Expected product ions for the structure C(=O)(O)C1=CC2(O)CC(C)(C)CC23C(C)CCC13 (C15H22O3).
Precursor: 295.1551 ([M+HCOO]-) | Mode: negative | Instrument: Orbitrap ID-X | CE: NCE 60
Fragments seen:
44.9980 6
159.1179 5
163.1128 3
187.1489 100
189.1280 9
205.1592 67
231.1382 3
249.1485 9
